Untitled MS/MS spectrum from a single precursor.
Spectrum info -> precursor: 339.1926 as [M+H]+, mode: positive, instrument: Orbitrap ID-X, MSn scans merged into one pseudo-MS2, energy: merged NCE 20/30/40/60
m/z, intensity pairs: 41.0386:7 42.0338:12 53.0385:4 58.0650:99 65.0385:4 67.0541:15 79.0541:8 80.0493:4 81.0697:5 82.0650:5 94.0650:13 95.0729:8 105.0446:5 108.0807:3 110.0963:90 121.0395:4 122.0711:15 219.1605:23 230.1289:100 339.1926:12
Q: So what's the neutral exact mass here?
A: 338.1855
Q: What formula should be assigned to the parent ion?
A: C18H23N6O+
Q: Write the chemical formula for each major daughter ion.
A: 230.1289 C13H16N3O+, 219.1605 C12H19N4+, 122.0711 C6H8N3+, 110.0963 C7H12N+, 94.0650 C6H8N+, 67.0541 C5H7+, 58.0650 C3H8N+, 42.0338 C2H4N+
Q: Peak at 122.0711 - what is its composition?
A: C6H8N3+
Q: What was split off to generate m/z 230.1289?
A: C5H7N3
Q: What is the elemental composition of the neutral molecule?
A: C18H22N6O
Q: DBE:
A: 11
Q: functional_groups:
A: tertiary amine, nitrile, pyridine, piperidine
Q: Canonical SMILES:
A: N#Cc1ccnc(OCC2CCCN(Cc3nnc4n3CCC4)C2)c1
